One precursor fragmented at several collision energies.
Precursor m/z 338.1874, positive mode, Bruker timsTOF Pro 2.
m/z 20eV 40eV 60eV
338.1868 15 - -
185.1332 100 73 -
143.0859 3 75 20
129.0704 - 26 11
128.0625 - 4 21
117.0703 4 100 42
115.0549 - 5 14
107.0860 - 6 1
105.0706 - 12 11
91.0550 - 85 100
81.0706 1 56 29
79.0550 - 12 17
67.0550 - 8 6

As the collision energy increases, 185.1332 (C14H17+) gives way to 91.0550 (C7H7+) as the dominant ion.
1. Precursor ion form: [M+H]+
2. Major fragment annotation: 185.1332 C14H17+, 129.0704 C10H9+, 128.0625 C10H8+, 117.0703 C9H9+, 115.0549 C9H7+, 105.0706 C8H9+, 91.0550 C7H7+, 81.0706 C6H9+
3. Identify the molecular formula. C20H23N3O2
4. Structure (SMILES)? Cn1ccc(NC(=O)C2(Cc3ccccc3)CC3CCC2C3)nc1=O
